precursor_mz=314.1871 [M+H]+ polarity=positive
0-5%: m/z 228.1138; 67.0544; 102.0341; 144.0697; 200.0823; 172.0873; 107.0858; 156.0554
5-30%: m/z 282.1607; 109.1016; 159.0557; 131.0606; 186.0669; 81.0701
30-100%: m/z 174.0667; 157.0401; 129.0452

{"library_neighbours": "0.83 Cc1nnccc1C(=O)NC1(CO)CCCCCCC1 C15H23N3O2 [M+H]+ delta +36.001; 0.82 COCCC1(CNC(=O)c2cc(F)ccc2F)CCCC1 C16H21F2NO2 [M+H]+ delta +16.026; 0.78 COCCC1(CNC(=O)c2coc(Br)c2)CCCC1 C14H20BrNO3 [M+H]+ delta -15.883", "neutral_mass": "313.1790", "formula": "C18H23N3O2", "rdbe": "9", "smiles": "COC1CCC(CCNC(=O)c2ccnc3ccncc23)CC1", "name": "N-[2-(4-methoxycyclohexyl)ethyl]-1,6-naphthyridine-4-carboxamide", "instrument": "Bruker timsTOF Pro 2", "collision_energy": "40 eV", "ccs": "172.6"}
